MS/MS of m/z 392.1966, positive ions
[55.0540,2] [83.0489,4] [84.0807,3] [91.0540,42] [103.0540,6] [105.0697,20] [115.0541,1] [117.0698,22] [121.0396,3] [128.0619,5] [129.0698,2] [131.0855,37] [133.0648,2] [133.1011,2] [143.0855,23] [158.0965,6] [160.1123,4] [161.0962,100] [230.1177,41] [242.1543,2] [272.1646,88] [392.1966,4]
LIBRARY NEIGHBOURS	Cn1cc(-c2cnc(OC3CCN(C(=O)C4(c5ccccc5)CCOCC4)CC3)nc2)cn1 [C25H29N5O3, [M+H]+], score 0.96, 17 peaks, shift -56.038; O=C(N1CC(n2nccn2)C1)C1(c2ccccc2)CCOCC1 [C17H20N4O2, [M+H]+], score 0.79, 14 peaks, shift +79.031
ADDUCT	[M+H]+
CANDIDATE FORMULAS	C23H25N3O3 (-0.7 ppm), C20H29ClF3NO (+0.9 ppm), C19H29F3NO2P (+1.3 ppm), C14H31ClFN3O6 (+2.0 ppm); 37 CHNOPSFCl formulas within 5 ppm
FORMULA	C23H25N3O3
GROUPS	amide; nitrile; benzene ring; pyridine; piperidine
SMILES	N#Cc1cccnc1OC1CCN(C(=O)C2(c3ccccc3)CCOCC2)CC1
INSTRUMENT	Orbitrap ID-X
COLLISION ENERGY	merged NCE 15/20/60
